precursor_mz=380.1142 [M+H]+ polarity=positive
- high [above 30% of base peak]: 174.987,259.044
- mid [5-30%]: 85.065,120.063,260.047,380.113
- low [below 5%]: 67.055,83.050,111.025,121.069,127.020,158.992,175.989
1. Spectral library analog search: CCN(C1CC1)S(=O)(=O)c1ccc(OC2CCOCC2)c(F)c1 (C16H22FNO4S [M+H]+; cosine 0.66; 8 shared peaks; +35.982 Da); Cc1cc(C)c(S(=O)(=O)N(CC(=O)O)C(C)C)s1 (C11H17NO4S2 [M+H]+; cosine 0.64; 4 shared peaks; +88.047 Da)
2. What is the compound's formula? C16H20F3NO4S
3. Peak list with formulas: 259.044 C11H12FO4S+; 120.063 C5H8F2N+; 85.065 C5H9O+
4. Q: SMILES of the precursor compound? O=S(=O)(c1ccc(OC2CCOCC2)c(F)c1)N(CC(F)F)C1CC1
5. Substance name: N-cyclopropyl-N-(2,2-difluoroethyl)-3-fluoro-4-(oxan-4-yloxy)benzene-1-sulfonamide
6. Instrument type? Bruker timsTOF Pro 2
7. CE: 20 eV
8. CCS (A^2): 184.2
